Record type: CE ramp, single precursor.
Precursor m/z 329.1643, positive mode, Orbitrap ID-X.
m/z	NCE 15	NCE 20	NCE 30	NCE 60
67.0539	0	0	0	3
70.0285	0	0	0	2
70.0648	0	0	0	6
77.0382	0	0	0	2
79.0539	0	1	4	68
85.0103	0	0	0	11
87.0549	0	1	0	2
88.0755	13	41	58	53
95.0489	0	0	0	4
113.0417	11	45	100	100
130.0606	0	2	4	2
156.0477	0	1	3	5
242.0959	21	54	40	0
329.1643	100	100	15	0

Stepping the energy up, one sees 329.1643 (C14H25N4O3S+) lose its lead to 113.0417 (C6H9S+).
adduct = [M+H]+
fragments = 242.0959 C10H16N3O2S+; 113.0417 C6H9S+; 88.0755 C4H10NO+; 85.0103 C4H5S+
formula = C14H24N4O3S
smiles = O=C1NCCN1C(=O)NCC1(N2CCOCC2)CCSCC1
